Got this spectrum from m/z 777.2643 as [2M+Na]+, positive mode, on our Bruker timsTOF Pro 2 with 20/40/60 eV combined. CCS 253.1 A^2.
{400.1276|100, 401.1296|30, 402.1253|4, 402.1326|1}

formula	C21H19N3O4
